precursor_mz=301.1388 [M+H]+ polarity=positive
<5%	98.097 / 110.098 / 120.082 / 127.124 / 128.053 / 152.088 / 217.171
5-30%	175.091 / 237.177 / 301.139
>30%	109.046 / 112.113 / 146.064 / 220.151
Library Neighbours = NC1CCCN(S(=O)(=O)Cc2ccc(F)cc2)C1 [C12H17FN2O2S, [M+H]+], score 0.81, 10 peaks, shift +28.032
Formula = C14H21FN2O2S
Smiles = CC1CCCN(S(=O)(=O)Cc2ccc(F)cc2)C1CN
Name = 1-{1-[(4-fluorophenyl)methanesulfonyl]-3-methylpiperidin-2-yl}methanamine
Instrument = Bruker timsTOF Pro 2
Collision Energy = 20 eV
Ccs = 168.1
